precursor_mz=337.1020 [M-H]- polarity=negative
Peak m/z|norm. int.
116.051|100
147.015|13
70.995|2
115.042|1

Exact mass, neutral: 338.1089. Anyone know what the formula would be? C19H18N2O2S. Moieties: amide; phenol; benzene ring; thiazole. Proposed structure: O=C(Cc1csc(Cc2ccccc2)n1)NCc1cccc(O)c1. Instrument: Bruker timsTOF Pro 2. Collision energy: 60 eV. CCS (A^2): 179.1.
